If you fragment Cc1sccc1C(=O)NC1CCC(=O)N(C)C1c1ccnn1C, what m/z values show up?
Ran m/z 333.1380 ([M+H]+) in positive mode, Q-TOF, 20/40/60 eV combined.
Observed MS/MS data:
96.0686 3 C5H8N2+
97.0112 13 C5H5S+
125.0061 100 C6H5OS+
191.1299 24 C10H15N4+
192.1140 7 C10H14N3O+
284.0861 3 C15H14N3OS+
302.0964 2 C15H16N3O2S+
333.1397 7 C16H21N4O2S+
CCS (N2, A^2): 181.4
